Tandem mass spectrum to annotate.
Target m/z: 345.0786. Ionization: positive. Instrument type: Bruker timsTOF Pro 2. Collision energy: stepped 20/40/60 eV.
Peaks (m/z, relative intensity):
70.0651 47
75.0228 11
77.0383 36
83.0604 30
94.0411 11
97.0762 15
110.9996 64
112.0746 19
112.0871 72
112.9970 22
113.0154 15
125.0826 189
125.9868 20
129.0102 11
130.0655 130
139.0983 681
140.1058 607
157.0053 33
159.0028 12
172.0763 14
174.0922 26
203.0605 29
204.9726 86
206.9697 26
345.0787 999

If [M+H]+ is correct, the neutral compound is 345.0786 - 1.0073 = 344.0713 Da.
114 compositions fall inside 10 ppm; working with C13H17ClN4O3S (+1.0 ppm; RDBE 7).
What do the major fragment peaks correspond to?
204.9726 C7H6ClO3S+, loss of C6H12N4
139.0983 C6H11N4+, loss of C7H7ClO3S
125.0826 C5H9N4+, loss of C8H9ClO3S
112.0871 C5H10N3+, loss of C8H8ClNO3S
110.9996 C6H4Cl+, loss of C7H14N4O3S
77.0383 C6H5+, loss of C7H13ClN4O3S; phenyl
Substructure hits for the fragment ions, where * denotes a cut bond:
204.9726 *S(=O)(=O)c1ccc(Cl)cc1OC
139.0983 *Nc1nc(C(C)C)nn1C
110.9996 *c1ccc(Cl)cc1*
Name: 4-chloro-2-methoxy-N-[1-methyl-3-(propan-2-yl)-1H-1,2,4-triazol-5-yl]benzene-1-sulfonamide; Formula: C13H17ClN4O3S; SMILES: COc1cc(Cl)ccc1S(=O)(=O)Nc1nc(C(C)C)nn1C
Isomers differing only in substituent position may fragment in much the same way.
